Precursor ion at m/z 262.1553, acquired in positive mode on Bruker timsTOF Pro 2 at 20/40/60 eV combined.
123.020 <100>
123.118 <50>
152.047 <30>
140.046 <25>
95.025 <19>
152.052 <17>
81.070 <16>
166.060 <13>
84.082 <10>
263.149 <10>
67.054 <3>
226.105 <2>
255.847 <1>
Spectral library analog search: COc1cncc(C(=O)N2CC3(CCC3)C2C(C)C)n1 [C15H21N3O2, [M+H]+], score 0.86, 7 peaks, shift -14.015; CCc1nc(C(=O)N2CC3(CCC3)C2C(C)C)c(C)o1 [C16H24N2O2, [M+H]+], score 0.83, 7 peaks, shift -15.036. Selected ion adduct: [M+H]+. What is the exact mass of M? 261.1477. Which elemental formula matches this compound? C14H19N3O2. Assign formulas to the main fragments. 152.047 C6H6N3O2+; 123.118 C9H15+; 123.020 C5H3N2O2+. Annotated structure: CC(C)C1N(C(=O)c2ccc(=O)[nH]n2)CC12CCC2. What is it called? 6-[1-(propan-2-yl)-2-azaspiro[3.3]heptane-2-carbonyl]-2,3-dihydropyridazin-3-one.
